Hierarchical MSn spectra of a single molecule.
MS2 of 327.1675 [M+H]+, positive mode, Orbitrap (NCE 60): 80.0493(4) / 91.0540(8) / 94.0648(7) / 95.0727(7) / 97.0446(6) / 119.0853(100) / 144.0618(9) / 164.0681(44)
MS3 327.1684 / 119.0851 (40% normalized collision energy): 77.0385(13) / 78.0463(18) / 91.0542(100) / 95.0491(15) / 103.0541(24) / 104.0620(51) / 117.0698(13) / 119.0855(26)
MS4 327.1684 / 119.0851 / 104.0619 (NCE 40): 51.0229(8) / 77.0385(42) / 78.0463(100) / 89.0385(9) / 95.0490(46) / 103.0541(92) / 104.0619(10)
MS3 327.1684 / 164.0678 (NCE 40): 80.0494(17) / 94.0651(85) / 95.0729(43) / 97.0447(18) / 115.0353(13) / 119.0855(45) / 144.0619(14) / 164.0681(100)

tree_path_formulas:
C17H22F3N2O+, minus C8H11F3N2O gives C9H11+, minus CH3 gives C8H8+
C17H22F3N2O+, minus C10H13NO gives C7H9F3N+
Q: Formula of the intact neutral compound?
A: C17H21F3N2O
Q: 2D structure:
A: c1ccc(CC)cc1CC(=O)NCC12CNCC1(C(F)(F)F)C2
